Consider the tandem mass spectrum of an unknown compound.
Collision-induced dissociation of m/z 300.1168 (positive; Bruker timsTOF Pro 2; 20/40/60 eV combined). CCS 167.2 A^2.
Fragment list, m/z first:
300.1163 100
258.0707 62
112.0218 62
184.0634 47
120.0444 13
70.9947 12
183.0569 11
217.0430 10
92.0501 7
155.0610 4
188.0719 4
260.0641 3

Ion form [M+H-H2O]+; neutral M computed as 300.1168 + 17.0033 = 317.1201.
Exam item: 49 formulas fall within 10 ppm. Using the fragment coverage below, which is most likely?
C11H22F2NO5P -0.9 ppm, 81%
C16H19N3O2S +0.9 ppm, 97%
C14H24NO3PS -4.3 ppm, 94%
C11H19F4N3OS +5.0 ppm, 87%
C9H16FN9OS +5.8 ppm, 78%
Chosen: C16H19N3O2S. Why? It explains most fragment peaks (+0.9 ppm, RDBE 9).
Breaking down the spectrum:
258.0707 C13H12N3OS+, loss of propene (C3H6)
217.0430 C11H9N2OS+, loss of C5H9N
184.0634 C11H8N2O+, loss of C5H10NS
183.0569 C11H7N2O+, loss of C5H11NS
155.0610 C10H7N2+, loss of C6H11NOS
120.0444 C7H6NO+, loss of C9H12N2S
112.0218 C5H6NS+, loss of C11H12N2O
92.0501 C6H6N+, loss of C10H12N2OS
Spectrum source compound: CCCNC(=O)c1ccccc1NC(=O)Cc1csc(C)n1, C16H19N3O2S.
Positional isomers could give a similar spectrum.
